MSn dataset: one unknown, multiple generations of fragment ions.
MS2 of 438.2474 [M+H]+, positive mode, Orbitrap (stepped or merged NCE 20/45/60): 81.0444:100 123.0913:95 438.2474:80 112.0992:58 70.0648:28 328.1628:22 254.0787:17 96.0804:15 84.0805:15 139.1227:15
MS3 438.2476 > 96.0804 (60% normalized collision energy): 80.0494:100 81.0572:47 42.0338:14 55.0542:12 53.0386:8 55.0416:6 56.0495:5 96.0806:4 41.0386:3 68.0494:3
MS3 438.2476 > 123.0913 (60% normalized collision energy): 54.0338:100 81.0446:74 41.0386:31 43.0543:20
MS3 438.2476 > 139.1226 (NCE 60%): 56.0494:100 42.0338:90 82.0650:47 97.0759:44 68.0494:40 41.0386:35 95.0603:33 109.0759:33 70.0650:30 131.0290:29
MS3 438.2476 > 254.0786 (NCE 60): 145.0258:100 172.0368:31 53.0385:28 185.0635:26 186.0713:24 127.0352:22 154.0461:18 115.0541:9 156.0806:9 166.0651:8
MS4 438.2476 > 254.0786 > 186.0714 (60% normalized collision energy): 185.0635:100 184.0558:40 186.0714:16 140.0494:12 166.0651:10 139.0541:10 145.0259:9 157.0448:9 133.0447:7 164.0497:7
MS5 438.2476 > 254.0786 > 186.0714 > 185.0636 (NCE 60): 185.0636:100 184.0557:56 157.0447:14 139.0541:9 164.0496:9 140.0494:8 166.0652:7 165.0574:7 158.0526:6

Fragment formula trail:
C22H31F3N5O+ -(C16H21F3N4O)-> C6H10N+
C22H31F3N5O+ -(C15H20F3N3O)-> C7H11N2+
C22H31F3N5O+ -(C14H16F3N3O)-> C8H15N2+
C22H31F3N5O+ -(C9H20N4)-> C13H11F3NO+
- Deduce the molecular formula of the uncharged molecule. C22H30F3N5O
- Can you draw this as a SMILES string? CC(C(=O)Nc1ccccc1C(F)(F)F)N1CCCN(Cc2nccn2C(C)C)CC1
